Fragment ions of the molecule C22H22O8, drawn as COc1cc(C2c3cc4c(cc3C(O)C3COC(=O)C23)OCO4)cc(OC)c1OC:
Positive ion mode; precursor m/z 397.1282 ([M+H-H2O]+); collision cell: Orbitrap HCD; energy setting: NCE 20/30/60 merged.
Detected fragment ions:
large [> 30 %] at m/z 267.065 [C16H11O4+], 282.089 [C17H14O4+], 313.107 [C18H17O5+].
medium [5–30 %] at m/z 166.063 [C9H10O3+], 181.086 [C10H13O3+], 185.060 [C12H9O2+], 229.050 [C13H9O4+], 239.070 [C15H11O3+], 283.060 [C16H11O5+], 298.084 [C17H14O5+], 338.115 [C20H18O5+], 397.129 [C22H21O7+].
